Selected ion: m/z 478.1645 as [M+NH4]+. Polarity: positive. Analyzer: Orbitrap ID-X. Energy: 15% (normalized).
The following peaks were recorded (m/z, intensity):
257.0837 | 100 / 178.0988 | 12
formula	C22H24N2O7S
precursor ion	C22H28N3O7S+
fragments	257.0837 C12H17O4S+, 178.0988 C11H14O2+
groups	amide; imide; sulfone; methoxy; benzene ring
smiles	CCOc1cc(C(CS(C)(=O)=O)N2C(=O)c3cccc(NC(C)=O)c3C2=O)ccc1OC
name	Apremilast
